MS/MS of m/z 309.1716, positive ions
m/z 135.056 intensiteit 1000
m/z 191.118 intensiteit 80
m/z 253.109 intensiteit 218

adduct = [M+H]+
formula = C18H20N4O
fragments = 253.109 C14H13N4O+, 191.118 C11H15N2O+, 135.056 C7H7N2O+
neutral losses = C4H8 (butene) to 253.109
rdbe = 11
smiles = CC(C)(C)n1nc(C(=O)Nc2ccccc2C#N)cc1C1CC1
instrument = Bruker timsTOF Pro 2
collision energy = 20 eV
ccs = 179.0
